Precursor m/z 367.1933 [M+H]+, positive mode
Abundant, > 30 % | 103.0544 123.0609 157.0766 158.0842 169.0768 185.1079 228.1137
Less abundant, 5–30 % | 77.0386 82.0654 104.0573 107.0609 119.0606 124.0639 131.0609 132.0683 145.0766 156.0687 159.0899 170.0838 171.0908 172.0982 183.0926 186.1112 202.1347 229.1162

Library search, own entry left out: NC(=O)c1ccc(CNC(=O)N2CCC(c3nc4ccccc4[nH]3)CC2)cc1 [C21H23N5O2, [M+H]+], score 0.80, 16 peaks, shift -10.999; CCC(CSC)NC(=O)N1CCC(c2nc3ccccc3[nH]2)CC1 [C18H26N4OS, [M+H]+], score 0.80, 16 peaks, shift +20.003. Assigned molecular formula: C21H23FN4O. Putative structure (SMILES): CC(NC(=O)N1CCC(c2nc3ccccc3[nH]2)CC1)c1ccc(F)cc1. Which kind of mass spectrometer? Bruker timsTOF Pro 2. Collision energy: 60 eV. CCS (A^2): 180.2.
